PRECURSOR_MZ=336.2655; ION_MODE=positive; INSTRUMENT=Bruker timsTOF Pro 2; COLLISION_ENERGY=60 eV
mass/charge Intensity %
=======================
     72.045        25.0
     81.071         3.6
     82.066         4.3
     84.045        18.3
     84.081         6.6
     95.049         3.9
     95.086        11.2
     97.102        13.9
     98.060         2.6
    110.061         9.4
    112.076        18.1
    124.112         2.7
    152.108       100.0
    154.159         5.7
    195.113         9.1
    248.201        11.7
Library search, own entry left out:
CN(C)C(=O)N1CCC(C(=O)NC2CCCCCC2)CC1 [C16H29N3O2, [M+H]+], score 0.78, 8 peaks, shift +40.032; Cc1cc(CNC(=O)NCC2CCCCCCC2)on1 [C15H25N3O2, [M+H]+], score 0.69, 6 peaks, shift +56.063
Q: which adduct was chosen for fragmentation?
[M+H]+
Neutral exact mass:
335.2573
Formulas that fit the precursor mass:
C16H34FN3O3 (-0.6 ppm), C19H33N3O2 (+2.8 ppm), C14H34ClN7 (+5.4 ppm); 10 CHNOPSFCl formulas within 10 ppm
Composition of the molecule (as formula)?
C19H33N3O2
Precursor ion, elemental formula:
C19H34N3O2+
Main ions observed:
248.201 C16H26NO+; 152.108 C9H14NO+; 112.076 C6H10NO+; 110.061 C6H8NO+; 97.102 C7H13+; 95.086 C7H11+; 84.045 C4H6NO+; 72.045 C3H6NO+
Identified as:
N4-(cyclohexylmethyl)-N1,N1-dimethyl-N4-(prop-2-en-1-yl)piperidine-1,4-dicarboxamide
Q: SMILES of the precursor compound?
C=CCN(CC1CCCCC1)C(=O)C1CCN(C(=O)N(C)C)CC1
